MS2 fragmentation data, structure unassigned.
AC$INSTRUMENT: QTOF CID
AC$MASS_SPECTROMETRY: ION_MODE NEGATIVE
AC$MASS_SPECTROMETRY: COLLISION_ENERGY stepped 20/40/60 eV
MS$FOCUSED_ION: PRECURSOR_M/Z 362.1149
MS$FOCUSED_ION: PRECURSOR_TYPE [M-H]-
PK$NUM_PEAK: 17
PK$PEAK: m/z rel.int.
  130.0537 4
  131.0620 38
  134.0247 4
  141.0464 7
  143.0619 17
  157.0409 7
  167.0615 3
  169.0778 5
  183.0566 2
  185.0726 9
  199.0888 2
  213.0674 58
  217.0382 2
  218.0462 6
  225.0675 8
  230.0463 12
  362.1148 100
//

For [M-H]- the neutral molecule weighs 362.1149 + 1.0073 = 363.1222.
At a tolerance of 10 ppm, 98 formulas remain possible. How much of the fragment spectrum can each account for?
C20H17N3O4 +0.7 ppm, 100%
C13H17N9O2S -1.1 ppm, 100%
C10H15F2N9O4 +1.8 ppm, 100%
C17H18FN3O5 -2.4 ppm, 100%
Tie-break: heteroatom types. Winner C20H17N3O4 (+0.7 ppm, RDBE 14); runner-up C13H17N9O2S needs more element kinds.
Interpretation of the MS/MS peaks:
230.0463 C12H8NO4-, loss of C8H8N2
225.0675 C13H9N2O2-, loss of C7H7NO2
218.0462 C11H8NO4-, loss of C9H8N2
213.0674 C12H9N2O2-, loss of C8H7NO2
185.0726 C11H9N2O-, loss of C9H7NO3
157.0409 C9H5N2O-, loss of C11H11NO3
143.0619 C9H7N2-, loss of C11H9NO4
141.0464 C9H5N2-, loss of C11H11NO4
131.0620 C8H7N2-, loss of C12H9NO4
Cleavage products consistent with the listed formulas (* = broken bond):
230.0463 *C(=O)C1CC(=O)N(c2ccc3c(c2)OCO3)C1
225.0675 *CC(CC(*)=O)C(=O)Nc1cccc2[nH]ccc12
213.0674 *C(=O)CC(*)C(=O)Nc1cccc2[nH]ccc12
157.0409 *C(=O)Nc1cccc2[nH]ccc12
Record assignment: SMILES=O=C(Nc1cccc2[nH]ccc12)C1CC(=O)N(c2ccc3c(c2)OCO3)C1; formula=C20H17N3O4
